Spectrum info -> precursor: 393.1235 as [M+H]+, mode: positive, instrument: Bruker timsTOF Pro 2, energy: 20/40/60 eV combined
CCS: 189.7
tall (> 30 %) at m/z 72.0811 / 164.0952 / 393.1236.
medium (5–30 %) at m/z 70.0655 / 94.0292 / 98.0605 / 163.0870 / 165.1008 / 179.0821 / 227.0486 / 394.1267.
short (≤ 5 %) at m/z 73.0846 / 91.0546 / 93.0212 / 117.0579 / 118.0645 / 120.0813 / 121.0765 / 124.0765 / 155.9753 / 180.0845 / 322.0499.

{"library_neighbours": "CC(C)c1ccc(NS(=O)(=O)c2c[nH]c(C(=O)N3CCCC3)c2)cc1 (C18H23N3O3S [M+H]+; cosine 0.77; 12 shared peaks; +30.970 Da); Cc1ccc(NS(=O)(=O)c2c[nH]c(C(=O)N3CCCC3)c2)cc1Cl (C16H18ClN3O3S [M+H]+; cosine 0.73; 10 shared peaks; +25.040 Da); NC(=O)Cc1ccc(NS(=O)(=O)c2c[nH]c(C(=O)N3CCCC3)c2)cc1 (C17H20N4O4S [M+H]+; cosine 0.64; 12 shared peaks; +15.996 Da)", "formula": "C17H20N4O5S", "fragments": "164.0952 C9H12N2O+; 94.0292 C5H4NO+; 72.0811 C4H10N+", "smiles": "CCc1ccc(NS(=O)(=O)c2c[nH]c(C(=O)N3CCCC3)c2)cc1[N+](=O)[O-]"}
